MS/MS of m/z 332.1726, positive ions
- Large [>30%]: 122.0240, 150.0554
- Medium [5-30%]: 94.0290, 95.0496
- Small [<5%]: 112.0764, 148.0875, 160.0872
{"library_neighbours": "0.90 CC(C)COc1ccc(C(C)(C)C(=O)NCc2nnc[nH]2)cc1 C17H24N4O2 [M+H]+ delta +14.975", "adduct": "[M+H]+", "candidate_formulas": "C16H21N5O3 (+2.7 ppm), C16H21F4N3 (-5.5 ppm), C11H21F4N5O2 (+6.6 ppm); 35 CHNOPSFCl formulas within 10 ppm", "formula": "C16H21N5O3", "fragments": "150.0554 C8H8NO2+, 122.0240 C6H4NO2+, 94.0290 C5H4NO+", "smiles": "c1nc(OCC)ccc1C(=O)N1CCOC(c2nncn2CC)C1", "instrument": "Bruker timsTOF Pro 2", "collision_energy": "40 eV", "ccs": "180.2"}
